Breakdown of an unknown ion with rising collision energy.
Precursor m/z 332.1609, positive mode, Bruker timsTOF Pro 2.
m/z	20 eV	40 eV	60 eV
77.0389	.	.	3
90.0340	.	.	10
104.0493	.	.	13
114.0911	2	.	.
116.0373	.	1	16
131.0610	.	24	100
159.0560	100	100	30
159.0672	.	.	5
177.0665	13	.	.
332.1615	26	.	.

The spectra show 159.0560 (C9H7N2O+) as the strongest signal at low energy, with 131.0610 (C8H7N2+) taking its place at high energy.
How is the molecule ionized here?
[M+H]+
Proposed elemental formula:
C17H21N3O4
Any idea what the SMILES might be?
Cn1cnc2cc(C(=O)N(CCC(=O)O)CC3CCCO3)ccc21
Which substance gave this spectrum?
3-[1-(1-methyl-1H-1,3-benzodiazol-5-yl)-N-[(oxolan-2-yl)methyl]formamido]propanoic acid
